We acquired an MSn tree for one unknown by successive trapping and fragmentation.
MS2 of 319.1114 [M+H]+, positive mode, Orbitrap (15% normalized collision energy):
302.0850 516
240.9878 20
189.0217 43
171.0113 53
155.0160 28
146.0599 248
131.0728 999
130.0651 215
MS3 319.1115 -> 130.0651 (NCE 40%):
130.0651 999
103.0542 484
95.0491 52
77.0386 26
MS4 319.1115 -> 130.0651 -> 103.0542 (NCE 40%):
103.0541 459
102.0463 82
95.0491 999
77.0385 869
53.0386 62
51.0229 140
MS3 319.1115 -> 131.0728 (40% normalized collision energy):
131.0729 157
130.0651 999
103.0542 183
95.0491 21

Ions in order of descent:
C16H19N2O3S+ -(C7H11NO3S)-> C9H8N+ -(CHN)-> C8H7+
C16H19N2O3S+ -(C7H10NO3S)-> C9H9N+
{"formula": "C16H18N2O3S", "smiles": "COc1ccccc1S(=O)(=O)NC1Cc2ccccc2C1N"}
